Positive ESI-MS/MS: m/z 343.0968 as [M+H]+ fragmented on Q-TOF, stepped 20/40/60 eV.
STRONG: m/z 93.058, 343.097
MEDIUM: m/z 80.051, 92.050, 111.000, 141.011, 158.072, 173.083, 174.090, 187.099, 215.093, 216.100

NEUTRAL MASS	342.0884
FORMULA	C17H15ClN4O2
GROUPS	amide, benzene ring, pyridine, pyrazole, aryl chloride
SMILES	O=C(COc1ccc(Cl)cc1)Nc1ccn(Cc2ccncc2)n1
